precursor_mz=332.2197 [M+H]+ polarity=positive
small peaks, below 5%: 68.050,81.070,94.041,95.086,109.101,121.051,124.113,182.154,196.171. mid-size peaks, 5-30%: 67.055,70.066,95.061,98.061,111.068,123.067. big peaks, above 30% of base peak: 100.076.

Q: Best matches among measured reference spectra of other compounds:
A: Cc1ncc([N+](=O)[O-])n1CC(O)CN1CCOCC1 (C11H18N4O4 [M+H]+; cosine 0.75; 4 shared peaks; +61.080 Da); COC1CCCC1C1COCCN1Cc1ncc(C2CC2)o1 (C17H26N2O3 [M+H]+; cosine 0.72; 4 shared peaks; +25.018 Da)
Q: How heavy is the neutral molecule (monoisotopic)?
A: 331.2121
Q: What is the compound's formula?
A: C16H25N7O
Q: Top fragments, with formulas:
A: 196.171 C12H22NO+; 100.076 C5H10NO+; 98.061 C5H8NO+; 70.066 C4H8N+; 67.055 C5H7+
Q: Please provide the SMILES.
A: C1(CNc2ccc3nnnn3n2)(CN2CCOCC2)CCCCC1
Q: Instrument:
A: Bruker timsTOF Pro 2
Q: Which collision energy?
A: 40 eV
Q: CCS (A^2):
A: 174.9
